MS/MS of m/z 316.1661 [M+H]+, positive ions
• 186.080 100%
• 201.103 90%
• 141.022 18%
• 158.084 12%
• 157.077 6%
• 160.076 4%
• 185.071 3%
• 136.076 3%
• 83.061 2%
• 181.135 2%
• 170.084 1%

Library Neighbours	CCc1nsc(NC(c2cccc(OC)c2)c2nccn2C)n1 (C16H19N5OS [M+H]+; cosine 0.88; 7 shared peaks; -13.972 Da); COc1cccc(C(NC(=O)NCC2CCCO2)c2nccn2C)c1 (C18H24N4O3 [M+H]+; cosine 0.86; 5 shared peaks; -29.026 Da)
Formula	C17H21N3O3
Groups	amide, methoxy, benzene ring, imidazole
Smiles	COc1cccc(C(NC(=O)C2CCCO2)c2nccn2C)c1
Instrument	Bruker timsTOF Pro 2
Collision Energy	40 eV
Ccs	174.4
